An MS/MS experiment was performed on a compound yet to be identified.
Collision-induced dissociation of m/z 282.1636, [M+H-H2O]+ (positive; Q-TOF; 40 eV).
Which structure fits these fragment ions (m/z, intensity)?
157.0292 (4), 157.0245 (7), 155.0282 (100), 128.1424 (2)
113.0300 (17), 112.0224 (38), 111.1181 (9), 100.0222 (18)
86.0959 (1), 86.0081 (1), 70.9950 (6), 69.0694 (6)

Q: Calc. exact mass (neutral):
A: 299.1667
Q: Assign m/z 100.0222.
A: C4H6NS+
Q: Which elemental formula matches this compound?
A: C14H25N3O2S
Q: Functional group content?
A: alcohol; urea; thiazole
Q: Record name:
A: 3-(3-hydroxy-2,2,4-trimethylpentyl)-1-[(2-methyl-1,3-thiazol-5-yl)methyl]urea
Q: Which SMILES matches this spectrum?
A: CC(C)(CNC(=O)NCc1cnc(C)s1)C(O)C(C)C
